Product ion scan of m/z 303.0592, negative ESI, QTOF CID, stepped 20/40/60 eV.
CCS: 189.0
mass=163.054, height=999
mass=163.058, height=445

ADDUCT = [M-H]-
NEUTRAL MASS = 304.0664
CANDIDATE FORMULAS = C10H16N4O3S2 (+0.3 ppm), C17H14ClFO2 (-0.5 ppm), C10H14ClFN6S (-2.8 ppm), C10H19ClFO5P (+7.3 ppm), C10H16F3O5P (-7.5 ppm); 68 CHNOPSFCl formulas within 10 ppm
FORMULA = C10H16N4O3S2
FRAGMENTS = 163.054 C5H11N2O2S-
SMILES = CS(=O)(=O)N1CCN(C(=O)NCc2nccs2)CC1
